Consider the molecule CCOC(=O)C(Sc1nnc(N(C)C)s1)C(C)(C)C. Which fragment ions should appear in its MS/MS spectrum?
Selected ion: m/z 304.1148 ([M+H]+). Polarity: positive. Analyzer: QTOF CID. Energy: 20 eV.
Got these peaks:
Mz: [304.116,258.073,230.079,202.011,182.130,162.016,160.001]
I: [0.58,1.00,0.37,0.20,0.07,0.56,0.02]
assignment: ["C12H22N3O2S2+","C10H16N3OS2+","C9H16N3S2+","C6H8N3OS2+",null,"C4H8N3S2+","C4H6N3S2+"]
